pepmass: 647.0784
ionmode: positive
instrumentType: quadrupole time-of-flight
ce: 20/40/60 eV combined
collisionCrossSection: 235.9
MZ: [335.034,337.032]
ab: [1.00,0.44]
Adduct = [2M+Na]+
Formula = C12H13ClN4O2S
Precursor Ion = C24H26Cl2N8NaO4S2+
